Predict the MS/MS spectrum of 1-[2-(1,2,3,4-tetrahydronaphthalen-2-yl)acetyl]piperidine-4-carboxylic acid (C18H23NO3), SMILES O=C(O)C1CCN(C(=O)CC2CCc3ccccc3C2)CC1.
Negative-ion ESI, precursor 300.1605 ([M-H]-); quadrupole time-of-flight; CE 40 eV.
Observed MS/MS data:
126.092:14[C7H12NO-] 128.072:100[C6H10NO2-] 152.109:19[C9H14NO-] 256.172:11[C17H22NO-] 300.161:4[C18H22NO3-]
